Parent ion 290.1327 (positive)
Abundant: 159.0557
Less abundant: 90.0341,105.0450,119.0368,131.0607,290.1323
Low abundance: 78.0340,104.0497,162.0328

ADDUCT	[M+H]+
CANDIDATE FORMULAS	C15H19N3OS (+1.9 ppm), C13H21FNO3P (+3.9 ppm), C7H15F4N7O (-6.9 ppm); 27 CHNOPSFCl formulas within 10 ppm
FORMULA	C15H19N3OS
GROUPS	amide, thioether, pyridine, imidazole
SMILES	Cc1nc(C(=O)N2CCSC(C)(C)C2)c2ccccn12
INSTRUMENT	Bruker timsTOF Pro 2
COLLISION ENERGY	stepped 20/40/60 eV
CCS	166.7
